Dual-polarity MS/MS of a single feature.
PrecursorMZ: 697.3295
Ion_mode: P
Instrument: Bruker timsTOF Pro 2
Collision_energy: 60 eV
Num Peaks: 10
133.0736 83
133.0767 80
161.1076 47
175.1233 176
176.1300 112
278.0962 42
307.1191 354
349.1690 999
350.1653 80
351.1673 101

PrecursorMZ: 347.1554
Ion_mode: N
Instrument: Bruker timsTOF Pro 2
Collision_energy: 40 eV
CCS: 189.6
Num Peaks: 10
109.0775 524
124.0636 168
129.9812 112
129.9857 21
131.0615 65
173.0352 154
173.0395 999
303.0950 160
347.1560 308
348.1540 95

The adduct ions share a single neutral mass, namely 348.1611 from 697.3295 as [2M+H]+, 348.1627 from 347.1554 as [M-H]-.
{"formula": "C17H24N4O2S", "fragments": "from the [2M+H]+ precursor, 349.1690 C17H25N4O2S+, 175.1233 C11H15N2+, 161.1076 C10H13N2+, 133.0767 C8H9N2+", "smiles": "CC(C)N1Cc2cccc(NS(=O)(=O)c3cn(C(C)C)cn3)c2C1"}
